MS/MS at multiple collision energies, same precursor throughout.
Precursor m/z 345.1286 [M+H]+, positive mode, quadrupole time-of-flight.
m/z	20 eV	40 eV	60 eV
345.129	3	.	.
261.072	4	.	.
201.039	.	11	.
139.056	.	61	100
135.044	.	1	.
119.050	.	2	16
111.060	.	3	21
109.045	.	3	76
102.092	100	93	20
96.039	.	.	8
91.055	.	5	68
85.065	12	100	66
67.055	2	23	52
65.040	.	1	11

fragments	201.039 C9H10FO2S+, 109.045 C7H6F+, 102.092 C5H12NO+, 91.055 C7H7+, 85.065 C5H9O+, 67.055 C5H7+
formula	C15H21FN2O4S
smiles	CC(NC(=O)NC1CCOCC1)c1ccc(S(C)(=O)=O)c(F)c1
